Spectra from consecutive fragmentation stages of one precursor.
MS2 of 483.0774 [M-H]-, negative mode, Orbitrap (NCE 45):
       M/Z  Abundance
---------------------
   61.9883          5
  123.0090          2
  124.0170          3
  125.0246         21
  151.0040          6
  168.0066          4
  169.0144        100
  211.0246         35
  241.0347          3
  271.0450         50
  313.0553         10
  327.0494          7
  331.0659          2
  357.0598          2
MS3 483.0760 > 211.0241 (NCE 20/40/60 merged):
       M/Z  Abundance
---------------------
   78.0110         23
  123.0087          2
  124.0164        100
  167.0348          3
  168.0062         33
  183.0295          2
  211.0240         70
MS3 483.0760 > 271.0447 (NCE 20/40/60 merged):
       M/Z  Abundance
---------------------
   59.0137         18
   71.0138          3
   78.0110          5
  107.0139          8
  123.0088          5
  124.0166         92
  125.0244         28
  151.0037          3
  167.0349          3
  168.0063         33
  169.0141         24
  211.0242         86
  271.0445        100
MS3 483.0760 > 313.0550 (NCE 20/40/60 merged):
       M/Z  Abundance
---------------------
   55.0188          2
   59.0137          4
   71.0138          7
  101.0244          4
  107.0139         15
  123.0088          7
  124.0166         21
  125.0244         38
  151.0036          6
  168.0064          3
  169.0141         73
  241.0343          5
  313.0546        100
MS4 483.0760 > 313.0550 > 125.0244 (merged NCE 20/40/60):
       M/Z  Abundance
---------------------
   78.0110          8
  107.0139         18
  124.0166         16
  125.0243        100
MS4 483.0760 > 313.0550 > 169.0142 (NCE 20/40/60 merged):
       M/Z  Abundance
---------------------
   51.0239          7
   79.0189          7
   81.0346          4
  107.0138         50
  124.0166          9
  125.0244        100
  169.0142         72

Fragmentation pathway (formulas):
C20H19O14- -(C11H12O8)-> C9H7O6-
C20H19O14- -(C9H8O6)-> C11H11O8-
C20H19O14- -(C7H6O5)-> C13H13O9- -(C7H8O6)-> C6H5O3-
C20H19O14- -(C7H6O5)-> C13H13O9- -(C6H8O4)-> C7H5O5-
Question: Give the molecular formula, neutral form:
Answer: C20H20O14
Question: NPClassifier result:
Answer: Shikimates and Phenylpropanoids / Phenolic acids (C6-C1) / Gallotannins
Question: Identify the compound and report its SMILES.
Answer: O=C(OCC1OC(OC(=O)c2cc(O)c(O)c(O)c2)C(O)C(O)C1O)c1cc(O)c(O)c(O)c1
Question: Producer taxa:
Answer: Phyllanthus emblica, Terminalia chebula, Vachellia tortilis, Vachellia nilotica and 4 more
